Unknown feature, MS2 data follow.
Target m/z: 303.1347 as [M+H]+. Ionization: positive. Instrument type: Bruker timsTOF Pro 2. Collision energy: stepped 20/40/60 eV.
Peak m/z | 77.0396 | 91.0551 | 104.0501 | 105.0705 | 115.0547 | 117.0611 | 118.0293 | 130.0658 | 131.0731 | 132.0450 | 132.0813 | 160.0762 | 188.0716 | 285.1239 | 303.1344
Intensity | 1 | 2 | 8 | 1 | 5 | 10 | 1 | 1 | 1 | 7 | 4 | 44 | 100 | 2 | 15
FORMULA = C16H18N2O4
SMILES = O=C(O)C1CCN(C(=O)c2cccc(N3CCCC3=O)c2)C1
